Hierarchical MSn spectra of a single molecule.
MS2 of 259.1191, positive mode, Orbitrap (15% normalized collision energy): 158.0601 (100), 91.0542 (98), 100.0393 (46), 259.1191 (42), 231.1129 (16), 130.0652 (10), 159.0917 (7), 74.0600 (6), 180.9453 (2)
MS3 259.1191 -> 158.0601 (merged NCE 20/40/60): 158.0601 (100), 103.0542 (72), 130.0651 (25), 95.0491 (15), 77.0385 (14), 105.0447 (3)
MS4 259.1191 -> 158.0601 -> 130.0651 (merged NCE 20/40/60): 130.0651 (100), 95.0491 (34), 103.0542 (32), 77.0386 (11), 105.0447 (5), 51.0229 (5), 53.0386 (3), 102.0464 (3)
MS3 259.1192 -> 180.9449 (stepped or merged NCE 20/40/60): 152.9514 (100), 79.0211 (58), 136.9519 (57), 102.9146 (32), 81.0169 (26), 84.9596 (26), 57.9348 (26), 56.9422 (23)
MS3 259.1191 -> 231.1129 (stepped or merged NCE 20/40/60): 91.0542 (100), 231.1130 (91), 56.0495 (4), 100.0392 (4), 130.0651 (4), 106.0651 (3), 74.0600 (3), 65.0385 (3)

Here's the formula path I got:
C13H15N4O2+ -(N2)-> C13H15N2O2+
{"adduct": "[M+H]+", "formula": "C13H14N4O2", "smiles": "O=C(c1cn(Cc2ccccc2)nn1)N1CC(O)C1"}
